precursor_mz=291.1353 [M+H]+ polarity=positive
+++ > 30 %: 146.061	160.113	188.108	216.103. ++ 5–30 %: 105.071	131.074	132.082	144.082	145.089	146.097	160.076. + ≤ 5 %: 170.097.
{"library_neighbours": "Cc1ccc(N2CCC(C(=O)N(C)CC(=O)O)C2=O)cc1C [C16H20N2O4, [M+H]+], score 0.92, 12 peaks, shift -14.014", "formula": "C15H18N2O4", "fragments": "216.103 C13H14NO2+, 188.108 C12H14NO+, 160.113 C11H14N+, 146.061 C9H8NO+, 145.089 C10H11N+, 144.082 C10H10N+, 132.082 C9H10N+, 105.071 C8H9+", "neutral_losses": "C2H5NO2 (glycine) to 216.103", "rdbe": "8", "smiles": "Cc1cc(C)cc(N2CCC(C(=O)NCC(=O)O)C2=O)c1", "instrument": "Bruker timsTOF Pro 2", "collision_energy": "40 eV", "ccs": "237.3"}
